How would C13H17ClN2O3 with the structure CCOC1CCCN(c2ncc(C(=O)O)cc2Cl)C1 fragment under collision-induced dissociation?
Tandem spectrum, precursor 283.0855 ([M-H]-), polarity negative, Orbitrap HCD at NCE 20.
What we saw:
283.0848:1.00
193.0530:0.71
239.0950:0.15
43.0184:0.14
157.0764:0.05
41.0028:0.04
45.0342:0.02
